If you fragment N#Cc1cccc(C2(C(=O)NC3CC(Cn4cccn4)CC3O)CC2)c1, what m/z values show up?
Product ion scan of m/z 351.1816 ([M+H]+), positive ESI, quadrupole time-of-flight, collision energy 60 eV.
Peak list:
<peaks>
69.0449 ... 62 "C3H5N2+"
77.0388 ... 182 "C6H5+"
79.0544 ... 157 "C6H7+"
89.0388 ... 59
115.0546 ... 999 "C9H7+"
116.0498 ... 430 "C8H6N+"
140.0499 ... 358 "C10H6N+"
142.0654 ... 438 "C10H8N+"
</peaks>
